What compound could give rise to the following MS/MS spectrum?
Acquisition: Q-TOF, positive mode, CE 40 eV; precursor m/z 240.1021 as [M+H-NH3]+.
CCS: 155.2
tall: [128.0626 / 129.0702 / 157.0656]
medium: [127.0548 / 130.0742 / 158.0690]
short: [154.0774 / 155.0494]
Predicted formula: C15H16N2O2
Which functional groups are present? amide; benzene ring
Enter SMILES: NC(=O)C1(NC(=O)c2ccc3c(c2)CCC=C3)CC1
